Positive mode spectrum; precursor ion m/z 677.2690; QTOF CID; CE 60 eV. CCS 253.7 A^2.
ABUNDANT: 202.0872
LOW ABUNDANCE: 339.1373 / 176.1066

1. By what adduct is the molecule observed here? [2M+H]+
2. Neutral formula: C16H22N2O4S
3. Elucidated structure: CCS(=O)(=O)CCNC(=O)c1ccc(N2CCCCC2=O)cc1
